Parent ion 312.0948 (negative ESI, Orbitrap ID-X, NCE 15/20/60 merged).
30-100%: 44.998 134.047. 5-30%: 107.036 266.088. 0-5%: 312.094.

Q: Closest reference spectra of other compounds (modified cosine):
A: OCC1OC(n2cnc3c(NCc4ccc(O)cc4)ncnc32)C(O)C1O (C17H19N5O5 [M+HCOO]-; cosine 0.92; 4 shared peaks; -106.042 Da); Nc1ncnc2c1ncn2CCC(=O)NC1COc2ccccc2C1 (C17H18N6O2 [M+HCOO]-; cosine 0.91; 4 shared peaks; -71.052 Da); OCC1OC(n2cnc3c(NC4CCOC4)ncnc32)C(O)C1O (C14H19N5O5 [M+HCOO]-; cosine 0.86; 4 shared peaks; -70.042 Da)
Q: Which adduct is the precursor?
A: [M+HCOO]-
Q: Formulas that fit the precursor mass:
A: C10H13N5O4 (-0.6 ppm), C9H17NO8 (+4.4 ppm), C11H14FN5S (+4.5 ppm); 9 CHNOPSFCl formulas within 5 ppm
Q: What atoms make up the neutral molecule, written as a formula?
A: C10H13N5O4
Q: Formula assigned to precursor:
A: C11H14N5O6-
Q: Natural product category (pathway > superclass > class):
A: Carbohydrates / Nucleosides
Q: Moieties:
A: alcohol, imidazole, pyrimidine
Q: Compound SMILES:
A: Nc1ncnc2c1ncn2C1OC(CO)C(O)C1O
